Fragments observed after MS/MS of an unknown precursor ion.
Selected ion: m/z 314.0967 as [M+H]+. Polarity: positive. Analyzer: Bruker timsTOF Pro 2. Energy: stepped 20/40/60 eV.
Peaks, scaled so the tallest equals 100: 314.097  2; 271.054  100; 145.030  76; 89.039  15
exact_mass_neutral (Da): 313.0885. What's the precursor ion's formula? C16H16N3O2S+. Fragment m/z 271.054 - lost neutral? C2H5N. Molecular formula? C16H15N3O2S. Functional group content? amide; tertiary amine; benzene ring; furan; thiazole. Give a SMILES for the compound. CN1CCc2nc(NC(=O)c3cc4ccccc4o3)sc2C1.
